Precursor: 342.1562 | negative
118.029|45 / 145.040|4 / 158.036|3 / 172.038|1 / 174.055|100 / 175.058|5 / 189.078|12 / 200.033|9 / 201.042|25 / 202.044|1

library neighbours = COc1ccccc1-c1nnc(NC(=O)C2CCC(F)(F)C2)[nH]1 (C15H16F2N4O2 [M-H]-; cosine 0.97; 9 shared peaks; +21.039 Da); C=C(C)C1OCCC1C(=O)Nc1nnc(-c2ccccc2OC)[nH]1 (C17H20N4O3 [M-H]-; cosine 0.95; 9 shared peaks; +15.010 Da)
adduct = [M-H]-
candidate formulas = C17H29NO2S2 (-1.4 ppm), C17H21N5O3 (-2.8 ppm), C10H27ClN7O2P (-5.1 ppm), C13H29NO7S (-8.7 ppm), C12H21N7O5 (+8.9 ppm); 40 CHNOPSFCl formulas within 10 ppm
formula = C17H21N5O3
fragments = 201.042 C9H5N4O2-, 189.078 C9H9N4O-, 145.040 C8H5N2O-
smiles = COc1ccccc1-c1nnc(NC(=O)CN2CCCCCC2=O)[nH]1
instrument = Bruker timsTOF Pro 2
collision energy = 60 eV
ccs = 189.3
